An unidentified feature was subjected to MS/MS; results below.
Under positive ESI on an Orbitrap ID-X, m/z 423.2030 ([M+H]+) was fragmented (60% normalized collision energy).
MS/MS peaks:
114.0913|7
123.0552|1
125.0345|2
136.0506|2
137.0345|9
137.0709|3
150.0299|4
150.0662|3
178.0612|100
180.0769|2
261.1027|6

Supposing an [M+H]+ ion, M works out to 423.2030 - 1.0073 = 422.1957 Da.
Q: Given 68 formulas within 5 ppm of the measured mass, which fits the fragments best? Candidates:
C14H28FN8O4P +0.5 ppm, 100%
C23H26N4O4 +0.8 ppm, 100%
C16H26N10O2S -0.9 ppm, 96%
C13H24F2N10O4 +1.7 ppm, 100%
C18H27ClN8O2 +2.8 ppm, 100%
Result: C23H26N4O4 (+0.8 ppm, RDBE 13). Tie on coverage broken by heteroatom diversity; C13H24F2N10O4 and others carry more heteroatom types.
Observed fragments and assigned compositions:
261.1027 C17H13N2O+, loss of C6H14N2O3
178.0612 C8H8N3O2+, loss of C15H19NO2
150.0299 C6H4N3O2+, loss of C17H23NO2
137.0345 C6H5N2O2+, loss of C17H22N2O2
114.0913 C6H12NO+, loss of C17H15N3O3
Everything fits COc1ccc2ccccc2c1C1NC(=O)NC2=C1C(=O)N(CCN1CCOCC1)C2, a C23H26N4O4 molecule.
